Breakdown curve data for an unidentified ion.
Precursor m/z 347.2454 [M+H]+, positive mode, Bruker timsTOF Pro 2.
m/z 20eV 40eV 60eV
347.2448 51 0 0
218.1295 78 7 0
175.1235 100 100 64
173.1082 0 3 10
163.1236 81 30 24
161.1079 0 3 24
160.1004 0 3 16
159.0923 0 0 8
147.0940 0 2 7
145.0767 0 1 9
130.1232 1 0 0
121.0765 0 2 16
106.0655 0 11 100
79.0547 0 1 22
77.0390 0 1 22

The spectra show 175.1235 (C11H15N2+) as the strongest signal at low energy, with 106.0655 (C7H8N+) taking its place at high energy.
Assigned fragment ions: 218.1295 C12H16N3O+; 175.1235 C11H15N2+; 173.1082 C11H13N2+; 163.1236 C10H15N2+; 161.1079 C10H13N2+; 160.1004 C10H12N2+; 121.0765 C7H9N2+; 106.0655 C7H8N+
Give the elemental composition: C19H30N4O2
Inferred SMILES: C1CCC1(CNC(=O)NCc1ccc(C)nc1N1CCCC1)COC
